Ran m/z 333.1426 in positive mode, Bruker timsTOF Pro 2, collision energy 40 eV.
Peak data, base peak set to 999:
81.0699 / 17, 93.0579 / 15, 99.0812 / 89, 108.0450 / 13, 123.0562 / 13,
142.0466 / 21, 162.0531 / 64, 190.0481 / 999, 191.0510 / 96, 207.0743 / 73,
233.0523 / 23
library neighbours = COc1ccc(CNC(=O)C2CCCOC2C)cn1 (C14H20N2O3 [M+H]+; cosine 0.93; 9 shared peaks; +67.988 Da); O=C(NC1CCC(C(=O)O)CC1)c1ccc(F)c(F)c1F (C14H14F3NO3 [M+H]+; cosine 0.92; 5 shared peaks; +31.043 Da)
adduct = [M+H]+
formula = C15H19F3N2O3
smiles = CC1OCCCC1C(=O)NCc1ccc(OCC(F)(F)F)nc1
name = 2-methyl-N-{[6-(2,2,2-trifluoroethoxy)pyridin-3-yl]methyl}oxane-3-carboxamide
